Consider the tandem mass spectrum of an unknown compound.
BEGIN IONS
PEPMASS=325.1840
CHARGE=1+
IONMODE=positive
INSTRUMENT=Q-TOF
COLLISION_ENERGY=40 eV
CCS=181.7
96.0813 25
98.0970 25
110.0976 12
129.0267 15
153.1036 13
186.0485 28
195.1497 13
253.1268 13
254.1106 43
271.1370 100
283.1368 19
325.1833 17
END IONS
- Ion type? [M+H]+
- Formula: C16H22F2N4O
- Proposed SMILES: O=C(NCC1CCCN(CC2CC2)C1)c1cc(C(F)F)ncn1
